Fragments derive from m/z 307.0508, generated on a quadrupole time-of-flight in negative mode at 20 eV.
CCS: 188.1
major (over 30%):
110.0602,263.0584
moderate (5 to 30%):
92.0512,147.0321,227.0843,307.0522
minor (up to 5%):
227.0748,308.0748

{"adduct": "[M-H]-", "formula": "C14H13ClN2O4", "smiles": "Cc1noc(C)c1CC(=O)Nc1cc(Cl)cc(C(=O)O)c1"}
